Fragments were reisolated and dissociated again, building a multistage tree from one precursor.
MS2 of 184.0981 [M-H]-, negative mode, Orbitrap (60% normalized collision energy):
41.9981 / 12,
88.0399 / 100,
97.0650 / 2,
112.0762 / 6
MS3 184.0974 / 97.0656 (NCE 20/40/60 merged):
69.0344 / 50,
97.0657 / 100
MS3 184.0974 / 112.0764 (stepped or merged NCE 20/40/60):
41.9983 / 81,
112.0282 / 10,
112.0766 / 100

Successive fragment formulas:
C9H14NO3-, minus C3H5NO2 gives C6H9O-
C9H14NO3-, minus C3H4O2 gives C6H10NO-
FORMULA: C9H15NO3
SMILES: CC(NC(=O)C1CCCC1)C(=O)O
